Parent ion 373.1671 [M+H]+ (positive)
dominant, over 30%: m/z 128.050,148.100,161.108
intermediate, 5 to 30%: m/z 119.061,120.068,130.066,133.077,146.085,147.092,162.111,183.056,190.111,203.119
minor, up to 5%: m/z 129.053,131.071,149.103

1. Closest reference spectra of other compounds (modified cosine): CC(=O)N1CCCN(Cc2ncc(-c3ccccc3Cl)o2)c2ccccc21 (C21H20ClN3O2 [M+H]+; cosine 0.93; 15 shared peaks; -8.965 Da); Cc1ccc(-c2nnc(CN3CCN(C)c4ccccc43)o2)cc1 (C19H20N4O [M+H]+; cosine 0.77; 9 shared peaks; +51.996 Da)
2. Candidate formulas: C22H20N4O2 (+3.2 ppm), C16H28ClF3N2S (-4.2 ppm), C19H24ClF3N2 (+4.9 ppm), C16H25FN4O3S (-8.9 ppm); 81 CHNOPSFCl formulas within 10 ppm
3. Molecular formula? C22H20N4O2
4. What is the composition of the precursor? C22H21N4O2+
5. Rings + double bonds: 15
6. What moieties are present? amide; aniline nitrogen; nitrile; benzene ring
7. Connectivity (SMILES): CC(=O)N1CCCN(Cc2ncc(-c3ccc(C#N)cc3)o2)c2ccccc21
8. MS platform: Bruker timsTOF Pro 2
9. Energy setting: 40 eV
10. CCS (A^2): 193.5
